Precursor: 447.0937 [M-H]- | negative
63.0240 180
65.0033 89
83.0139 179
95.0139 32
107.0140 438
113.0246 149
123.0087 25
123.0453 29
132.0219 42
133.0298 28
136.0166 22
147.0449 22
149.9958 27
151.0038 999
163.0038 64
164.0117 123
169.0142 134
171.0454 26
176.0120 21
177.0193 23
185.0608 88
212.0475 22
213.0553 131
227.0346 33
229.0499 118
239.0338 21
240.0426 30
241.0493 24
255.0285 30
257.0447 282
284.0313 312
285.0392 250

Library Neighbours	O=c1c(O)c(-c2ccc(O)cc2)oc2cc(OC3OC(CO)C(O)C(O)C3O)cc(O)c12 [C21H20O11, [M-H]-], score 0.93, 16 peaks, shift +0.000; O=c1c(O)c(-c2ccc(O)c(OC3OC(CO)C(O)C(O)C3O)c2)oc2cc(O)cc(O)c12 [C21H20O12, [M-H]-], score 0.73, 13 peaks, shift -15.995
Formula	C21H20O11
Precursor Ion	C21H19O11-
Fragments	284.0313 C15H8O6-; 151.0038 C7H3O4-; 107.0140 C6H3O2-
Np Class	Shikimates and Phenylpropanoids; Flavonoids
Smiles	O=c1c(OC2OC(CO)C(O)C(O)C2O)c(-c2ccc(O)cc2)oc2cc(O)cc(O)c12
Reported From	Camellia sinensis, Phaseolus vulgaris, Ginkgo biloba, Humulus lupulus and 533 more
Instrument	Orbitrap ID-X
Collision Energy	NCE 60
